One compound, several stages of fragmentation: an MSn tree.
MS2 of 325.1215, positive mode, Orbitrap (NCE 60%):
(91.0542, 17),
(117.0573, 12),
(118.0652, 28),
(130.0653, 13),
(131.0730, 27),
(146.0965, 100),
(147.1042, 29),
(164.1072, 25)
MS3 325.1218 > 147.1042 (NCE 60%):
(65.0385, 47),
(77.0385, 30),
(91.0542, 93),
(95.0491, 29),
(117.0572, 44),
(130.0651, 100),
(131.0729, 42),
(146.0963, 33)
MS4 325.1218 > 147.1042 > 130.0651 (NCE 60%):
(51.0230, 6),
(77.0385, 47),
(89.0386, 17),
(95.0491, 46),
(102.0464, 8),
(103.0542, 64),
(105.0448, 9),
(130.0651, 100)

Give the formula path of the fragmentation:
C15H21N2O4S+ -(C5H8NO4S)-> C10H13N+ -(CH5)-> C9H8N+
Precursor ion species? [M+H]+. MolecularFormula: C15H20N2O4S. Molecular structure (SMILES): CN1CCCc2ccc(S(=O)(=O)NC(=O)C3(C)COC3)cc21.
